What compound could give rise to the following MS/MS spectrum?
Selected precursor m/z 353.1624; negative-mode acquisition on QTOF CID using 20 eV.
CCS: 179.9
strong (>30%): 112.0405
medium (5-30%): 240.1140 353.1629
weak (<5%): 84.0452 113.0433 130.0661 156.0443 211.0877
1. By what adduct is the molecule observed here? [M-H]-
2. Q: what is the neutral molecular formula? C19H22N4O3
3. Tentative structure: CNC(=O)C1CC(=O)N(C2CN(C(=O)Cc3ccccc3CC#N)C2)C1
